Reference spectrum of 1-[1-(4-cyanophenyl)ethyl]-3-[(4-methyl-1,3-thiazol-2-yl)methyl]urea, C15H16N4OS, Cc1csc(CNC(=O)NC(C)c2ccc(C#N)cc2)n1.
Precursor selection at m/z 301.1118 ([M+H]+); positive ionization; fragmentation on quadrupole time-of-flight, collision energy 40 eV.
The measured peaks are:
MINOR, 0-5%: 72.003,103.054 [C8H7+],129.049 [C5H9N2S+],70.995
MODERATE, 5-30%: 130.066 [C9H8N+]
MAJOR, 30-100%: 112.022 [C5H6NS+]
